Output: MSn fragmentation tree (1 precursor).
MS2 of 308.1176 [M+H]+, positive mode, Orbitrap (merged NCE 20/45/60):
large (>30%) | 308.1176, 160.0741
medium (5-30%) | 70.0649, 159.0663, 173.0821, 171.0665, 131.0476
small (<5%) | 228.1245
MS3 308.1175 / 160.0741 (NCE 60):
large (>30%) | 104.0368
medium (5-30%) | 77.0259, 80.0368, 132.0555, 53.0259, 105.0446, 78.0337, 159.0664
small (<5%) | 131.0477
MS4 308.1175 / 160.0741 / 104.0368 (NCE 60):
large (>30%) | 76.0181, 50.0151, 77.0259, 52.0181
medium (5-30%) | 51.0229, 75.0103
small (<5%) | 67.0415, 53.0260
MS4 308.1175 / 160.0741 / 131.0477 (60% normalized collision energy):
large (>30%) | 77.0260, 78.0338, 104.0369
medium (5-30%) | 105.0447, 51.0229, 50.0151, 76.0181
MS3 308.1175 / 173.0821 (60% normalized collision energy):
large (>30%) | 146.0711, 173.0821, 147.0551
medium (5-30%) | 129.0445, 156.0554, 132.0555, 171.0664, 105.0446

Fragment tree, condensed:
C13H18N5O2S+, minus C5H10NO2S gives C8H8N4+, minus C2H4N2 gives C6H4N2+
C13H18N5O2S+, minus C5H10NO2S gives C8H8N4+, minus CH3N gives C7H5N3+
C13H18N5O2S+, minus C4H9NO2S gives C9H9N4+
Question: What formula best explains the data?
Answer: C13H17N5O2S
Question: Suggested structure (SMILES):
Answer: CN(C1CCN(c2ncnc3ncccc23)C1)S(C)(=O)=O
